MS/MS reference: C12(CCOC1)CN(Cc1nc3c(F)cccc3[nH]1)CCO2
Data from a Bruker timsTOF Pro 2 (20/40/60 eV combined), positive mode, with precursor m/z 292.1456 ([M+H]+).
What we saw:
strong (>30%): 156.103 [C8H14NO2+] 292.146 [C15H19FN3O2+]
medium (5-30%): 126.092 [C7H12NO+] 149.052 [C8H6FN2+]
weak (<5%): 72.082 [C4H10N+] 83.050 [C5H7O+] 86.061 [C4H8NO+] 222.104 [C11H13FN3O+]
Ion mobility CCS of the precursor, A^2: 167.0
